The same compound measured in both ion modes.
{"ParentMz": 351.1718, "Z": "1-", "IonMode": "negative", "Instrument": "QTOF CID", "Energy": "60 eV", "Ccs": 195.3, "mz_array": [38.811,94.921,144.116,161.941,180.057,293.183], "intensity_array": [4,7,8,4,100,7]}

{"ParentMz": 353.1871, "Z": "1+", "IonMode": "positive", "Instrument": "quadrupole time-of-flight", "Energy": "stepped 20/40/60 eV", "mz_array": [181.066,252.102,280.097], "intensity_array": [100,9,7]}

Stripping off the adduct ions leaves 352.1791 from 351.1718 as [M-H]-; 352.1798 from 353.1871 as [M+H]+.
So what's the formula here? C21H24N2O3
Note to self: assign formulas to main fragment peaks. from the [M+H]+ precursor, 280.097 C17H14NO3+; 252.102 C16H14NO2+; 181.066 C13H9O+
Give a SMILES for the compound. c12ccccc1C(C(=O)NC(C)C(=O)NC(C)(C)C)c1ccccc1O2
